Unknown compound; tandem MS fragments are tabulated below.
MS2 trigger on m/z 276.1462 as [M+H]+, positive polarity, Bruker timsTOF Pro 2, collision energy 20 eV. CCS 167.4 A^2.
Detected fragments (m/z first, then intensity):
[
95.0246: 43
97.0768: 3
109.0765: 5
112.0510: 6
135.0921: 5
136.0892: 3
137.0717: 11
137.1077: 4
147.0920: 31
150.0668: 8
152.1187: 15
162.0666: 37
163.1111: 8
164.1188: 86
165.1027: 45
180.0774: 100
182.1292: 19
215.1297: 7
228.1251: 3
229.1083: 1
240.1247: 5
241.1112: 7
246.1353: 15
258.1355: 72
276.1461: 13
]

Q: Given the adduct [M+H]+, what is the neutral mass? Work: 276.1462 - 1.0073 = 275.1389 Da.
Got 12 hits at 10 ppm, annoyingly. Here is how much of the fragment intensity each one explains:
C10H18FN5O3 -1.6 ppm, 38%
C13H17N5O2 +2.5 ppm, 88%
C11H22N3O3P -3.5 ppm, 48%
Fragment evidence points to C13H17N5O2; deviation +2.5 ppm, 8 rings plus double bonds.
MS2 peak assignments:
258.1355 C13H16N5O+, loss of water (H2O)
246.1353 C12H16N5O+, loss of formaldehyde (CH2O)
182.1292 C9H16N3O+, loss of C4H2N2O
180.0774 C8H10N3O2+, loss of C5H8N2
165.1027 C9H13N2O+, loss of C4H5N3O
164.1188 C9H14N3+, loss of C4H4N2O2
162.0666 C8H8N3O+, loss of C5H10N2O
147.0920 C9H11N2+, loss of C4H7N3O2
95.0246 C4H3N2O+, loss of C9H15N3O
Interpreted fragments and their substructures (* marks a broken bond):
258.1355 *CCC(NC(=O)c1cc[nH]n1)C(*)c1cnn(CC)c1
246.1353 *CC(NC(=O)c1cc[nH]n1)C(*)c1cnn(CC)c1
182.1292 *NC1CCOC1c1cnn(CC)c1
180.0774 *C1OCCC1NC(=O)c1cc[nH]n1
Conclusion: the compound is CCn1cc(C2OCCC2NC(=O)c2cc[nH]n2)cn1, formula C13H17N5O2.
